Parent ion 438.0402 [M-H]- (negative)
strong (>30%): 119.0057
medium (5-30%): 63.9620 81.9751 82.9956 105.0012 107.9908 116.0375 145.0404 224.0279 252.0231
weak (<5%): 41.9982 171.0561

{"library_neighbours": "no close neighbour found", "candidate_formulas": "C11H20F6NO4PS2 (-0.2 ppm), C18H15F2N3O4S2 (+0.6 ppm), C19H11FN5O5P (-1.6 ppm), C16H20F2NO5PS2 (-3.1 ppm), C17H12ClF2N5O5 (-4.6 ppm); 152 CHNOPSFCl formulas within 5 ppm", "formula": "C18H15F2N3O4S2", "precursor_ion": "C18H14F2N3O4S2-", "fragments": "119.0057 C3HF2N2O-, 116.0375 C7H4N2-, 107.9908 C5H2NS-, 82.9956 C4H3S-, 63.9620 O2S-", "smiles": "s1ccc2c1S(=O)(=O)C(C)CC2NC(=O)c1ccc(-c2noc(C(F)F)n2)cc1", "instrument": "Orbitrap ID-X", "collision_energy": "NCE 60"}
